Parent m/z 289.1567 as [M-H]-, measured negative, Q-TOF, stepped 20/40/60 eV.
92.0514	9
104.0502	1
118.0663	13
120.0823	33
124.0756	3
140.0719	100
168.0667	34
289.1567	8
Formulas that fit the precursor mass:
C16H22N2O3 (+3.2 ppm), C14H19FN6 (-5.3 ppm), C16H22F4 (-6.2 ppm), C11H20F2N6O (-9.3 ppm); 15 CHNOPSFCl formulas within 10 ppm
Molecular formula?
C16H22N2O3
Write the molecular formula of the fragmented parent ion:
C16H21N2O3-
Which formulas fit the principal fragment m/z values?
168.0667 C8H10NO3-, 140.0719 C7H10NO2-, 120.0823 C8H10N-
What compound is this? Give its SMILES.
CCN(C(=O)CN1CCCCC1C(=O)O)c1ccccc1
